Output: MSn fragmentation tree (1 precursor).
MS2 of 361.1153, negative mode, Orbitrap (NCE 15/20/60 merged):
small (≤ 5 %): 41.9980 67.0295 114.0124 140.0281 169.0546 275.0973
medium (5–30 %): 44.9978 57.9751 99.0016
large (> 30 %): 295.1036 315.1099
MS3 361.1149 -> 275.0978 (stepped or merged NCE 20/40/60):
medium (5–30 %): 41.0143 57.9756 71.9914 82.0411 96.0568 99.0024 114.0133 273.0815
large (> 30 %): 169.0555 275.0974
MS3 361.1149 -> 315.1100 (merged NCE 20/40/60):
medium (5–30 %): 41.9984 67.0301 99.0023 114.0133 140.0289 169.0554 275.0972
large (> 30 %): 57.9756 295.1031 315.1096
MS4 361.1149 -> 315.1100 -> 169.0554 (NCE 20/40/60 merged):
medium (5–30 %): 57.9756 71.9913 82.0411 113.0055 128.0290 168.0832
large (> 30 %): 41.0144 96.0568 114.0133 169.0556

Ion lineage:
C14H19F2N4O3S- -(CH2O2)-> C13H17F2N4OS- -(C7H8F2O)-> C6H9N4S-
adduct: [M+HCOO]-
formula: C13H18F2N4OS
smiles: Cc1nnc(N2CC(NC(=O)C3CCC(F)(F)CC3)C2)s1
